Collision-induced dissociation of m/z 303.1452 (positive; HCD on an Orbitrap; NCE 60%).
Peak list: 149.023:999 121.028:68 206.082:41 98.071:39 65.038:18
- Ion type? [M+H]+
- Neutral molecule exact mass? 302.1379
- Determine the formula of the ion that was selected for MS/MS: C15H19N4O3+
- Fragment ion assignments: 206.082 C11H12NO3+, 149.023 C8H5O3+, 121.028 C7H5O2+, 98.071 C4H8N3+
- Interpret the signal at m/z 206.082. C11H12NO3+
- Identify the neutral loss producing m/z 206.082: C4H7N3
- what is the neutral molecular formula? C15H18N4O3
- Canonical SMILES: Cc1nc(C)n(C(C)CNC(=O)c2ccc3c(c2)OCO3)n1
